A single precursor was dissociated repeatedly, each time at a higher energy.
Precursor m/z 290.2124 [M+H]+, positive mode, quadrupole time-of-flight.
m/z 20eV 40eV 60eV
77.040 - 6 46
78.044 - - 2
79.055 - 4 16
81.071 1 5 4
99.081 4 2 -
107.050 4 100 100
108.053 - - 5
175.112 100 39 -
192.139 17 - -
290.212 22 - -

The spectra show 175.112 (C12H15O+) as the strongest signal at low energy, with 107.050 (C7H7O+) taking its place at high energy.
- Peak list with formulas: 192.139 C12H18NO+, 175.112 C12H15O+, 107.050 C7H7O+, 79.055 C6H7+, 77.040 C6H5+
- what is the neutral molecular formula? C18H27NO2
- Structure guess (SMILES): C1CCC(Oc2cccc(CNC3(C)CCOCC3)c2)C1
